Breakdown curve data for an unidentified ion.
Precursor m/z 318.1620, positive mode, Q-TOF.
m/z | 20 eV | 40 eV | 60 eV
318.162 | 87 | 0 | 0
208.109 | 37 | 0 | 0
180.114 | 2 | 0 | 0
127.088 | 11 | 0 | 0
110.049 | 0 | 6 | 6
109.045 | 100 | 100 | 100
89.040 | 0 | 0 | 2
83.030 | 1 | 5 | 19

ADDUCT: [M+H]+
FRAGMENTS: 208.109 C10H14N3O2+; 127.088 C6H11N2O+; 109.045 C7H6F+
FORMULA: C17H20FN3O2
SMILES: Cc1cc(C(=O)N2CCN(Cc3ccc(F)cc3)CC2C)no1
